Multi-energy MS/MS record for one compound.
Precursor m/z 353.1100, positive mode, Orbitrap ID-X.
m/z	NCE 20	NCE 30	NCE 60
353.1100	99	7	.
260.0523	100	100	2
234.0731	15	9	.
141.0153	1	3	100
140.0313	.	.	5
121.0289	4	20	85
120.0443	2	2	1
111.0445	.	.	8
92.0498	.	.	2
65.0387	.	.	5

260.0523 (C14H8F2NO2+) is most intense at low collision energy but is overtaken by 141.0153 (C7H3F2O+) at high collision energy.
Adduct	[M+H]+
Formula	C20H14F2N2O2
Smiles	O=C(Nc1ccccc1)c1ccc(NC(=O)c2cc(F)ccc2F)cc1
